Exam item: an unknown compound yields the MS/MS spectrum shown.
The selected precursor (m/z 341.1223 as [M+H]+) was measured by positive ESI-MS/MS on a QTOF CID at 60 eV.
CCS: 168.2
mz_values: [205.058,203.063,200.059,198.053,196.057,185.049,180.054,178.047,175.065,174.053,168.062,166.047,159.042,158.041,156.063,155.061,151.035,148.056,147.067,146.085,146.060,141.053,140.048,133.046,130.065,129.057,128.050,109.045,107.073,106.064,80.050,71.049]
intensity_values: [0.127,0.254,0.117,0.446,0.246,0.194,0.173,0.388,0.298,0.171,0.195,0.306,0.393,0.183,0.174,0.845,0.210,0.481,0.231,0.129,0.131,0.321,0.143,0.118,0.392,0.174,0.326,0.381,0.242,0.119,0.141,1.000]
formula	C15H15F3N4O2
smiles	Cc1ccc(C(F)(F)F)cc1NC(=O)c1cn(C2CCOC2)nn1
